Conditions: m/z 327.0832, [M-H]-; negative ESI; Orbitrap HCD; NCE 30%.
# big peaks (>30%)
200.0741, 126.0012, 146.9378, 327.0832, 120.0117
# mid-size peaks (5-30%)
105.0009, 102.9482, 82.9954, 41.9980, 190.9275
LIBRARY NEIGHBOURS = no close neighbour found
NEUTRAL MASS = 328.0915
FORMULA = C14H20N2O3S2
PRECURSOR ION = C14H19N2O3S2-
FRAGMENTS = 200.0741 C9H14NO2S-, 126.0012 C5H4NOS-, 120.0117 C3H6NO2S-, 105.0009 C3H5O2S-, 82.9954 C4H3S-, 41.9980 CNO-
DIAGNOSTIC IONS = 41.9980 = cyanate
GROUPS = amide; sulfonamide; piperidine; thiophene
SMILES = O=C(NCC1CCN(S(=O)(=O)C2CC2)CC1)c1ccsc1
